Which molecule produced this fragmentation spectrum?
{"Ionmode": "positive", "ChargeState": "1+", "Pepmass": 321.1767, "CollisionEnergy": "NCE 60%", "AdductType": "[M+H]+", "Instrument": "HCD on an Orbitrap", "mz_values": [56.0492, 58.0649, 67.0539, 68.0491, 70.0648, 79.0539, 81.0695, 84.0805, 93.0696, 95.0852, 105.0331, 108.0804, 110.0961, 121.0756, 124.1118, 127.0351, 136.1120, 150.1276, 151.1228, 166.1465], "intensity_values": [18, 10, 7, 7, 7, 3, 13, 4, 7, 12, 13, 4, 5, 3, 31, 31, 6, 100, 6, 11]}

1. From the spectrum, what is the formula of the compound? C18H22F2N2O
2. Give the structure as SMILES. O=C(Cc1ccc(F)cc1F)N1CC(N2CC3CCCC3C2)C1
